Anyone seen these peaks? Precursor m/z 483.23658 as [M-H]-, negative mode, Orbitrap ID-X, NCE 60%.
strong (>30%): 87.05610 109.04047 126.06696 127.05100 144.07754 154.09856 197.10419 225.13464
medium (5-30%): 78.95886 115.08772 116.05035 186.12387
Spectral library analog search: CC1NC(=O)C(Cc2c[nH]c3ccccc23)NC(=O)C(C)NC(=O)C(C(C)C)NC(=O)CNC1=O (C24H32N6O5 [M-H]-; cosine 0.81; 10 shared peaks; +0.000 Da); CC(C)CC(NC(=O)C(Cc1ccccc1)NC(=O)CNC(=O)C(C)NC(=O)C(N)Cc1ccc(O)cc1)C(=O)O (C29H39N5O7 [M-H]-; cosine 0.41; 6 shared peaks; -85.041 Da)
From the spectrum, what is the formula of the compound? C24H32N6O5
Class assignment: Carboxylic acids and derivatives / Amino acids, peptides, and analogues
Annotated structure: CC1NC(=O)CNC(=O)C(C(C)C)NC(=O)C(C)NC(=O)C(Cc2c[nH]c3ccccc23)NC1=O
